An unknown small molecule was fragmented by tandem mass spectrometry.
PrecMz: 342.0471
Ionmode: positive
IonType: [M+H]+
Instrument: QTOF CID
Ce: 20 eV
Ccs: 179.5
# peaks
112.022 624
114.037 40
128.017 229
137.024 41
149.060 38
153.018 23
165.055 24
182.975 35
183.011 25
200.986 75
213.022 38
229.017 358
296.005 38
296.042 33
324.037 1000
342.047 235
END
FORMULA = C14H15NO5S2
SMILES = CCOc1ccc(S(=O)(=O)Nc2cscc2C)cc1C(=O)O
